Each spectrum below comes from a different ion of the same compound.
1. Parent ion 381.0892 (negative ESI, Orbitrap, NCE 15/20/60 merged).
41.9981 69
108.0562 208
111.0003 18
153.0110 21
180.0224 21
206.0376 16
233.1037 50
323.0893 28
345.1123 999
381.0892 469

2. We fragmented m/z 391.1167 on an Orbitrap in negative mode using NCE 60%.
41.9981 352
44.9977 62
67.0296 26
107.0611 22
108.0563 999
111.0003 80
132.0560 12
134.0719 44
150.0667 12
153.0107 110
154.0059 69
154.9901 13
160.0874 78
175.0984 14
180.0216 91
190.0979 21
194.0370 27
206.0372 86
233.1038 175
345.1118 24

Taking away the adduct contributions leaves 346.1198 from 381.0892 as [M+Cl]-; 346.1185 from 391.1167 as [M+HCOO]-.
1. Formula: C17H19ClN4O2
2. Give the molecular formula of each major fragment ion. from the [M+HCOO]- precursor, 233.1038 C11H13N4O2-; 180.0216 C9H7ClNO-; 153.0107 C8H6ClO-; 108.0563 C5H6N3-; 41.9981 CNO-
3. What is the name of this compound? 4-chloro-N-[(3S,4S)-3-[(2-methylpyrimidin-4-yl)amino]oxan-4-yl]benzamide
4. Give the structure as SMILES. Cc1nccc(NC2COCCC2NC(=O)c2ccc(Cl)cc2)n1
